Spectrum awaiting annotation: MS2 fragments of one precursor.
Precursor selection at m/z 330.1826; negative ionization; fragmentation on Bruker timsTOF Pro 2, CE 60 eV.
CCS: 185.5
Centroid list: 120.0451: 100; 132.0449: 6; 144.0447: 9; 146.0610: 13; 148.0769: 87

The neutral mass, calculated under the [M-H]- assumption, is 330.1826 + 1.0073 = 331.1899 Da.
10 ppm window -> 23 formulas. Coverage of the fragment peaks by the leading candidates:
C18H25N3O3 +0.9 ppm, 100%
C11H25N9OS -1.2 ppm, 96%
C12H26N7O2P +4.0 ppm, 96%
C11H22FN9O2 +5.5 ppm, 96%
C14H21N9O +9.0 ppm, 100%
NOTE: C18H25N3O3 and C14H21N9O tie on coverage -> reporting C18H25N3O3 (+0.9 ppm, RDBE 8)
Explaining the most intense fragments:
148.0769 C9H10NO-, loss of C9H14N2O2
146.0610 C9H8NO-, loss of C9H16N2O2
144.0447 C9H6NO-, loss of C9H18N2O2
132.0449 C8H6NO-, loss of C10H18N2O2
120.0451 C7H6NO-, loss of C11H18N2O2
Portions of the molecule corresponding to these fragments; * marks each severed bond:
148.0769 *N1CCCc2cccc(O)c21
146.0610 *N1CCCc2cccc(O)c21
ID: c12c(O)cccc1CCCN2C(=O)C1CCN(C(=O)N(C)C)CC1  FORMULA: C18H25N3O3
